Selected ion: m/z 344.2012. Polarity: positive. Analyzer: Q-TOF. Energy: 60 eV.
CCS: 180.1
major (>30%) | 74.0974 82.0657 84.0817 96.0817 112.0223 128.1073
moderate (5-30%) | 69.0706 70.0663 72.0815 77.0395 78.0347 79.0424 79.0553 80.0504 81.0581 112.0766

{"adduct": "[M+H]+", "formula": "C16H29N3O3S", "smiles": "CCN(CC)C(=O)C1CCN(S(=O)(=O)CC(C)(C)CC#N)CC1"}
